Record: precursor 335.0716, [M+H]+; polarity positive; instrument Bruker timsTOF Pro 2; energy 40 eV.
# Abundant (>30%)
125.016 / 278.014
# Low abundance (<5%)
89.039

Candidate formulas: C12H12F6O4 (+1.0 ppm), C17H16Cl2N2O (+1.1 ppm), C8H14F3N4O5P (-3.2 ppm), C9H12F5N4O2P (+7.5 ppm), C16H15FN2OS2 (+10.0 ppm); 106 CHNOPSFCl formulas within 10 ppm
What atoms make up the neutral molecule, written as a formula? C17H16Cl2N2O
Give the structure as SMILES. O=C(NC1CC1)c1ccc(NCc2ccccc2Cl)cc1Cl
